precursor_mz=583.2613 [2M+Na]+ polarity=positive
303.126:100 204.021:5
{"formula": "C13H20N4OS", "smiles": "CCC1(C)CN(C(=O)NCc2nnc(C3CC3)s2)C1", "instrument": "Bruker timsTOF Pro 2", "collision_energy": "40 eV", "ccs": "244.4"}
